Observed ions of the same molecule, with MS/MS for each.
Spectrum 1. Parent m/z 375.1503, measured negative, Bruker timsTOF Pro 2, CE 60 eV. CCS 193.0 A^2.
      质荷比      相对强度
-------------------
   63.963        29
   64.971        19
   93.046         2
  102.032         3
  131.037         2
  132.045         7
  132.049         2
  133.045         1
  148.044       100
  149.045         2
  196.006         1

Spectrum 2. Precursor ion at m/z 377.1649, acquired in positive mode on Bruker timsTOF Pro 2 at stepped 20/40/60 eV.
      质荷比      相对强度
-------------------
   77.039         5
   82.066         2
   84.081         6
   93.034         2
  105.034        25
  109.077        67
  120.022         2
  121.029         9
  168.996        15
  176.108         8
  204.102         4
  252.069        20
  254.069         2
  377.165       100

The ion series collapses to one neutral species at 376.1576 from 375.1503 as [M-H]-; 376.1576 from 377.1649 as [M+H]+.
1. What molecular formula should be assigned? C18H24N4O3S
2. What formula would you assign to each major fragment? from the [M+H]+ precursor, 252.069 C12H14NO3S+; 168.996 C7H5O3S+; 109.077 C6H9N2+; 105.034 C7H5O+; 84.081 C5H10N+
3. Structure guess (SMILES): Cn1nccc1CCNC(=O)c1cccc(S(=O)(=O)N2CCCCC2)c1
4. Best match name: N-[2-(1-methyl-1H-pyrazol-5-yl)ethyl]-3-(piperidine-1-sulfonyl)benzamide
